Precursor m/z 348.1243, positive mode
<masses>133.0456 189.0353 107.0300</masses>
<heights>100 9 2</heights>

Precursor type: [M+H]+. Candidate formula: C18H18FNO5. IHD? 10. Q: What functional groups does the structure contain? carboxylic acid, amide, benzene ring, furan, aryl fluoride. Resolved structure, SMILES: O=C(NC(C(=O)O)C1CCCOC1)c1ccc(-c2ccc(F)cc2)o1. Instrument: Bruker timsTOF Pro 2. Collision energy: 60 eV. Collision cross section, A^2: 180.7.
